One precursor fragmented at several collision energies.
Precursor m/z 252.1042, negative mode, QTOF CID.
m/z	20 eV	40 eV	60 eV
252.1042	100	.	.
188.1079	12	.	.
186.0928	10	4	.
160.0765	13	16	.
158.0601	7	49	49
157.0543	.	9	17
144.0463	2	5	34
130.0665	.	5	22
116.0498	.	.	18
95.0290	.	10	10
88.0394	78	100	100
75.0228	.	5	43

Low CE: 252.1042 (C13H15FNO3-) most intense. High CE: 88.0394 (C3H6NO2-) most intense.
Which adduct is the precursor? [M-H]-. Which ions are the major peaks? 188.1079 C12H14NO-, 160.0765 C10H10NO-, 158.0601 C10H8NO-, 130.0665 C9H8N-, 95.0290 C6H4F-, 88.0394 C3H6NO2-, 75.0228 C6H3-. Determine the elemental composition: C13H16FNO3. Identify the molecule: (2R)-2-{2-[(2-fluorophenyl)methyl]propanamido}propanoic acid. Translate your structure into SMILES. c1cccc(F)c1CC(C)C(=O)NC(C)C(=O)O.
